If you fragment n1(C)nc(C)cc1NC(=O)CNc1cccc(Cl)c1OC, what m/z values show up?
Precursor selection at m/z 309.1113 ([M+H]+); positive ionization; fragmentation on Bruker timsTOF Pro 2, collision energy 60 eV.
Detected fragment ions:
DOMINANT [above 30% of base peak]	154.0061	112.0874
INTERMEDIATE [5-30%]	97.0636	95.0605	106.0654	107.0732
MINOR [below 5%]	96.0559	124.0873	98.9998	127.0173	138.0666	126.9953	117.0580	77.0386	92.0495	68.0493	81.0449
Ion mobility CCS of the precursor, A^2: 169.8
